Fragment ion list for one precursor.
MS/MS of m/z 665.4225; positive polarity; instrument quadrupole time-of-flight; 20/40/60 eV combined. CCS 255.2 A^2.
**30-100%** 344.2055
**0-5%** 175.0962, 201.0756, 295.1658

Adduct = [2M+Na]+
Precursor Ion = C32H54N10NaO4+
Formula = C16H27N5O2
Name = 3-{[1-(2-methoxyethyl)cyclobutyl]methyl}-1-(2-{5H,6H,7H-pyrrolo[2,1-c][1,2,4]triazol-3-yl}ethyl)urea
Smiles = COCCC1(CNC(=O)NCCc2nnc3n2CCC3)CCC1
